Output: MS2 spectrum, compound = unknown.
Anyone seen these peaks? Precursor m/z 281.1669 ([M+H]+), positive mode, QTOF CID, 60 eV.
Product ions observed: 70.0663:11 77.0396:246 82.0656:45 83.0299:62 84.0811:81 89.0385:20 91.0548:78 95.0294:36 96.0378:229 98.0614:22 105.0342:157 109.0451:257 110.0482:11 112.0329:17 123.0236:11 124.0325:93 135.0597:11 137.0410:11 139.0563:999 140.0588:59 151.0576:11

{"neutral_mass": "280.1587", "formula": "C15H21FN2O2", "rdbe": "6", "groups": "amide; methoxy; tertiary amine; benzene ring; pyrrolidine; aryl fluoride", "smiles": "COc1ccc(CCCN2CCC(C(N)=O)C2)cc1F", "name": "1-[3-(3-fluoro-4-methoxyphenyl)propyl]pyrrolidine-3-carboxamide"}
